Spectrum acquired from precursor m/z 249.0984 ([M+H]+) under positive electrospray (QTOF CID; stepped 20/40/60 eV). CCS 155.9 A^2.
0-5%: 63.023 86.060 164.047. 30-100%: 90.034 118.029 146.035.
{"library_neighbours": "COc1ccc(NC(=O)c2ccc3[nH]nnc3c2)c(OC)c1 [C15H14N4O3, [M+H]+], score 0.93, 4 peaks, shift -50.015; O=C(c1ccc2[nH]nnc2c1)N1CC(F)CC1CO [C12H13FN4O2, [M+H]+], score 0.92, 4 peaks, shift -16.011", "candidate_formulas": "C11H12N4O3 (+0.7 ppm), C8H13FN4O4 (-3.9 ppm), C9H17N2O4P (-5.9 ppm), C9H9FN8 (-9.3 ppm); 14 CHNOPSFCl formulas within 10 ppm", "formula": "C11H12N4O3", "groups": "carboxylic acid; amide; benzene ring", "smiles": "N(CCCC(=O)O)C(=O)c1ccc2[nH]nnc2c1", "name": "4-[(1H-1,2,3-benzotriazol-5-yl)formamido]butanoic acid"}
